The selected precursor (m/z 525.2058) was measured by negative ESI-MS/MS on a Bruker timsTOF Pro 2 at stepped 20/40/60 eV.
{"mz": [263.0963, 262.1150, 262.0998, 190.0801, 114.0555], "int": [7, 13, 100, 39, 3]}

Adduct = [2M-H]-
Formula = C13H14FN3O2
Fragments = 262.0998 C13H13FN3O2-
Rdbe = 8
Groups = carboxylic acid; tertiary amine; benzene ring; pyrrolidine; imidazole; aryl fluoride
Smiles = O=C(O)C1CCCN1Cc1nc2c(F)cccc2[nH]1
